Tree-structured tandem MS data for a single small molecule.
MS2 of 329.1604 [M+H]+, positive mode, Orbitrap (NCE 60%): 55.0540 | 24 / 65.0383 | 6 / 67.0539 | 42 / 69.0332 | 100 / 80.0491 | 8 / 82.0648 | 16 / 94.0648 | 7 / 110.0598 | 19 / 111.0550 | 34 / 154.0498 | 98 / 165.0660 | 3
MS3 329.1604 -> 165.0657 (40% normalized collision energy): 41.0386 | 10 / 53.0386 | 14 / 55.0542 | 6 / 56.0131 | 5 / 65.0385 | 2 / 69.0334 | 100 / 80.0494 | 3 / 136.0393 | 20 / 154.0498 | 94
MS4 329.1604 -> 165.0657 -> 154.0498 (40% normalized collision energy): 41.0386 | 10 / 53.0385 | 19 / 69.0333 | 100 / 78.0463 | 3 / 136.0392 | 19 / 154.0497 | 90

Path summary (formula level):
C17H21N4O3+ -(C9H12N2O)-> C8H9N2O2+
FORMULA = C17H20N4O3
SMILES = Cc1ccc(OC2CCN(C(=O)c3cc(C4CC4)on3)CC2)nn1
